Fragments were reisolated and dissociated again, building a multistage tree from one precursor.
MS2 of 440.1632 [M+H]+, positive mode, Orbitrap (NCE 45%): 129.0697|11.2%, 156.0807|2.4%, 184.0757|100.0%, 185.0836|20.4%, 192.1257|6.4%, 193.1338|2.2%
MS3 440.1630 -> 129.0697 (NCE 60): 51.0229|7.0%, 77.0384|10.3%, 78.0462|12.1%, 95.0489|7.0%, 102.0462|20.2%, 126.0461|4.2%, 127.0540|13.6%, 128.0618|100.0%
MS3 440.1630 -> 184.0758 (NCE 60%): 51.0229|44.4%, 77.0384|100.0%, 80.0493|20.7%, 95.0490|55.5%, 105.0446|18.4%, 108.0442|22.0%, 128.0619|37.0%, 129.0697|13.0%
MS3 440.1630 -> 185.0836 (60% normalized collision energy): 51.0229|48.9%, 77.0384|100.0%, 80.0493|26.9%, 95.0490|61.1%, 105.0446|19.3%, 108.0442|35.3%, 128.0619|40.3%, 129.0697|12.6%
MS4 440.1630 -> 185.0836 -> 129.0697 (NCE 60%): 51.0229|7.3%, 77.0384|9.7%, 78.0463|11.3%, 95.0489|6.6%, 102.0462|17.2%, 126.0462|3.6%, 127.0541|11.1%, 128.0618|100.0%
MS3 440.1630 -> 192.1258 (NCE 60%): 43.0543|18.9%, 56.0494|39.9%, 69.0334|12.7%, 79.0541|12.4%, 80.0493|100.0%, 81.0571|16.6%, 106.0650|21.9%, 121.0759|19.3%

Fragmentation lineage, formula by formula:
C23H26N3O4S+ -(C11H16N2O3S)-> C12H10NO+
C23H26N3O4S+ -(C12H10NO3S)-> C11H16N2O+
{"formula": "C23H25N3O4S", "smiles": "O=S(=O)(Nc1ccc(Oc2ccccc2)cc1)c1cc2n(c1)CCCN(C(C)C)C2=O", "name": "1-OXO-N-(4-PHENOXYPHENYL)-2-(PROPAN-2-YL)-1H,2H,3H,4H,5H-PYRROLO[1,2-A][1,4]DIAZEPINE-8-SULFONAMIDE"}
